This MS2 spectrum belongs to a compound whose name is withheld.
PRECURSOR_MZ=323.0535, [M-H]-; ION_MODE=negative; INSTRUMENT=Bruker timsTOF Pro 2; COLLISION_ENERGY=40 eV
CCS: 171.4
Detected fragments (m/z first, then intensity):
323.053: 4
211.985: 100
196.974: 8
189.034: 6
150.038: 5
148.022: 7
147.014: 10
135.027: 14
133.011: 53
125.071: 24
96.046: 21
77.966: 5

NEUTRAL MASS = 324.0602
PRECURSOR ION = C14H15N2O3S2-
FRAGMENTS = 211.985 C8H6NO2S2-; 133.011 C8H5S-; 125.071 C6H9N2O-
FORMULA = C14H16N2O3S2
GROUPS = lactam; sulfonamide; benzene ring; thiophene
SMILES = O=C1CCC(NS(=O)(=O)c2csc3ccccc23)CCN1
NAME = N-(7-oxoazepan-4-yl)-1-benzothiophene-3-sulfonamide
